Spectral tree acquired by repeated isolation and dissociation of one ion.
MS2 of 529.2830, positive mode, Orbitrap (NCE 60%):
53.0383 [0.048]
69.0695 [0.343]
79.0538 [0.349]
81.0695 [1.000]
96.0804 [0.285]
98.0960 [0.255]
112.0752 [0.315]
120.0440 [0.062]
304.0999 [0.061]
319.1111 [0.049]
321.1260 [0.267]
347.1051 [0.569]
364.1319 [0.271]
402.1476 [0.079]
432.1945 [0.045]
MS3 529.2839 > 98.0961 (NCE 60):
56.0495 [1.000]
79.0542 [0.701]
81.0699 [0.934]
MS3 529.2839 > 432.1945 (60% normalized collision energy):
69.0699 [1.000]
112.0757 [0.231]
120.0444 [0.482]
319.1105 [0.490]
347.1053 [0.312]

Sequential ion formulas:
C29H34FN8O+ -(C23H22FN7O)-> C6H12N+
C29H34FN8O+ -(C6H11N)-> C23H23FN7O+
What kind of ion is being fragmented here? [M+H]+. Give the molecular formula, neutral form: C29H33FN8O. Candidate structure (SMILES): NC1CCC(Nc2nc(Nc3ccc(C(=O)N4CCCCC4)cc3)c3ncn(-c4cccc(F)c4)c3n2)CC1. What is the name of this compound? Purfalcamine.
